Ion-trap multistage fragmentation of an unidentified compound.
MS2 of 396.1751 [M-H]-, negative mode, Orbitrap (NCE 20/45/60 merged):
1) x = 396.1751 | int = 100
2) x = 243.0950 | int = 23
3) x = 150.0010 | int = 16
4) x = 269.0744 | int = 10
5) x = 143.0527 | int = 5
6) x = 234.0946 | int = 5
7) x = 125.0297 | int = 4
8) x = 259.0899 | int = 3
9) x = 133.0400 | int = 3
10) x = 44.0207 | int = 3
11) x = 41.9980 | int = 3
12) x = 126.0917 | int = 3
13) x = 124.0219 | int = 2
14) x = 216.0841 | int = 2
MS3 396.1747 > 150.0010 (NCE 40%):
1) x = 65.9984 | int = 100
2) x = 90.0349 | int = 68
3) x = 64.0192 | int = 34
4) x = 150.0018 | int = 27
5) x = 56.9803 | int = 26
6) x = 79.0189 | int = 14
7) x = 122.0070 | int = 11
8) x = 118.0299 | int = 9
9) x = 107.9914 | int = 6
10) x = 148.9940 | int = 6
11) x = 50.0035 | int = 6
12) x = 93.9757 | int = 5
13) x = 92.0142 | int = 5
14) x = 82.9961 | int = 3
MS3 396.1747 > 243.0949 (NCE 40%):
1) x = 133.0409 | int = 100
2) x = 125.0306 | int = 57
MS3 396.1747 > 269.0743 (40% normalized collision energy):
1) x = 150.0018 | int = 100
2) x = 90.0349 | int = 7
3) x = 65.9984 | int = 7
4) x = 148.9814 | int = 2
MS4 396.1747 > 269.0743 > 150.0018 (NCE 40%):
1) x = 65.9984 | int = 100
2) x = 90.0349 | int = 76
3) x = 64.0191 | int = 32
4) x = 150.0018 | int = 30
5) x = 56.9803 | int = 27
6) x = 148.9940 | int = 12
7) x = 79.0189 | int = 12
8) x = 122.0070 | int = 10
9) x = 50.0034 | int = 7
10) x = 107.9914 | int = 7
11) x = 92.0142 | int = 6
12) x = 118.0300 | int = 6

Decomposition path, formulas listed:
C22H26N3O2S- -(C15H22N2O)-> C7H4NOS-
C22H26N3O2S- -(C8H11NO2)-> C14H15N2S-
C22H26N3O2S- -(C7H13NO)-> C15H13N2OS- -(C8H9N)-> C7H4NOS-
1. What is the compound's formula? C22H27N3O2S
2. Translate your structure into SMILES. NC(=O)c1c(NC(=O)C2CCCCC2)sc2c1CCN(Cc1ccccc1)C2
